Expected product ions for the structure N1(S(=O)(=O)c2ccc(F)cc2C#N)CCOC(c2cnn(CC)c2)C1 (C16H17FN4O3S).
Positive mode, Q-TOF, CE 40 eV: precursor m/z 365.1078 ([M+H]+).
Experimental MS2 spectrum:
+++, > 30 %: 150.103 [C8H12N3+] 181.121. ++, 5–30 %: 84.045 [C4H6NO+] 97.077 [C5H9N2+] 123.092 [C7H11N2+] 125.071 [C6H9N2O+] 183.987 [C7H3FNO2S+] 227.030 [C9H8FN2O2S+].
CCS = 179.5
